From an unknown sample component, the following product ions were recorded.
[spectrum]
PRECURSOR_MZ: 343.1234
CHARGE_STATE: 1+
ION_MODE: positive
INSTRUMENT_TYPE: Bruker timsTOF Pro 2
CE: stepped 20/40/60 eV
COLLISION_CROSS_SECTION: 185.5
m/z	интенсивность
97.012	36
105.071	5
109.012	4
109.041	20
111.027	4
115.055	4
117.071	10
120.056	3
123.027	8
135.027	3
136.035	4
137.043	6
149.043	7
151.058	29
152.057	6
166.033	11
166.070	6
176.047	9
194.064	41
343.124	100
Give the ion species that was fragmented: [M+H]+. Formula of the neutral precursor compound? C17H18N4O2S. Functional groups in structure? amide; piperidine; thiophene; pyrazole. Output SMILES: Cn1ccc(-c2cc(C(=O)N3CCC(c4ccsc4)CC3)no2)n1. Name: 1-[5-(1-methyl-1H-pyrazol-3-yl)-1,2-oxazole-3-carbonyl]-4-(thiophen-3-yl)piperidine.
